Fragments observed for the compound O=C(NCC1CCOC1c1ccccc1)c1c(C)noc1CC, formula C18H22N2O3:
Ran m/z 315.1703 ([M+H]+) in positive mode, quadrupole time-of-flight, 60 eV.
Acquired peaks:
82.0299 / 36 "C4H4NO+"; 91.0554 / 16 "C7H7+"; 115.0551 / 20 "C9H7+"; 117.0705 / 5 "C9H9+"; 127.0552 / 22 "C10H7+"; 128.0630 / 100 "C10H8+"; 138.0559 / 20 "C7H8NO2+"; 141.0708 / 6 "C11H9+"; 143.0860 / 3 "C11H11+"
Collision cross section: 176.1
